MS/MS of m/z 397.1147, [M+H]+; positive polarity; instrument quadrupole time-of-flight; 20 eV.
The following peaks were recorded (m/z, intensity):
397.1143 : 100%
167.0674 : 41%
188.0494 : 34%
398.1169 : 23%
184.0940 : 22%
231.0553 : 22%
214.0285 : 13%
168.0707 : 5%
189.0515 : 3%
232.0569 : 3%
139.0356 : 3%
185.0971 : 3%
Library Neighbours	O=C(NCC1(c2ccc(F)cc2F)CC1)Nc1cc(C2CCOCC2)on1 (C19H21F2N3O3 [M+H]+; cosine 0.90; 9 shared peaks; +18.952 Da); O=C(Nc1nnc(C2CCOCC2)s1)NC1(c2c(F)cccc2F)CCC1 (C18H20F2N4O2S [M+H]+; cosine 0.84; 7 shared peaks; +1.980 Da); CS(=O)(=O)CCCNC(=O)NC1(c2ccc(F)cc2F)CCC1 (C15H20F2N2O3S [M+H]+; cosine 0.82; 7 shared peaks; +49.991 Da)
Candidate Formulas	C17H16ClF3N6 (-0.7 ppm), C17H18F2N4O3S (+1.7 ppm), C15H20F4N4S2 (+2.2 ppm), C17H21FN4O2S2 (-4.0 ppm), C11H19F2N8O2PS (+4.3 ppm); 189 CHNOPSFCl formulas within 10 ppm
Formula	C17H18F2N4O3S
Rdbe	10
Smiles	CNS(=O)(=O)c1ccc(NC(=O)NCC2(c3ccc(F)cc3F)CC2)nc1
